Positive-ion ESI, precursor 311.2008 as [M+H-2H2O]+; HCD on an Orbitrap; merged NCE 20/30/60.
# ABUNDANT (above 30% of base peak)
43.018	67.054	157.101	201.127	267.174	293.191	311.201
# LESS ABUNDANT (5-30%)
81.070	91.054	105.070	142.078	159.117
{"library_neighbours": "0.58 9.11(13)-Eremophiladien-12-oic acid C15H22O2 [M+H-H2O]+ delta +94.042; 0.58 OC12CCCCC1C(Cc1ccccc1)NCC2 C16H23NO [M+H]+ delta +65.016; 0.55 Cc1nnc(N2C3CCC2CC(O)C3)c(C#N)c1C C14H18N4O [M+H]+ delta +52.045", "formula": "C21H30O4", "precursor_ion": "C21H27O2+", "fragments": "293.191 C21H25O+, 267.174 C19H23O+, 201.127 C14H17O+, 157.101 C12H13+, 105.070 C8H9+, 81.070 C6H9+, 67.054 C5H7+, 43.018 C2H3O+", "class": "Oxosteroids", "smiles": "CC(=O)C1=CCC2C3CC=C4CC(O)CC(O)C4(C)C3C(O)CC12C"}
